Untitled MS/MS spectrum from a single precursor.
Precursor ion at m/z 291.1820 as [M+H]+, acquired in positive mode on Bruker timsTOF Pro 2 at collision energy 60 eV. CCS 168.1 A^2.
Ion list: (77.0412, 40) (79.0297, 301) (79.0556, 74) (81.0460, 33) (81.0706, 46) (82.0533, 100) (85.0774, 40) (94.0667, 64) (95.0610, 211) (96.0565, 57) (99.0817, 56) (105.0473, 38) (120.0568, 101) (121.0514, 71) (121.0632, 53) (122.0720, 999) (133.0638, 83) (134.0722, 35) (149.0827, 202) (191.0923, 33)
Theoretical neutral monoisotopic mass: 290.1743
Annotated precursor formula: C15H23N4O2+
For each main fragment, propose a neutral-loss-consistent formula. 149.0827 C7H9N4+, 133.0638 C9H9O+, 122.0720 C6H8N3+, 120.0568 C6H6N3+, 95.0610 C5H7N2+, 82.0533 C4H6N2+, 79.0556 C6H7+, 79.0297 C4H3N2+
Fragment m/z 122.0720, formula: C6H8N3+
Which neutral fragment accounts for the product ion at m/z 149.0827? C8H14O2
What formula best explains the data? C15H22N4O2
RDBE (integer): 7
Key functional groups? amide; aniline nitrogen; piperazine
Elucidated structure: CC1OCCCC1C(=O)N1CCN(c2cnccn2)CC1
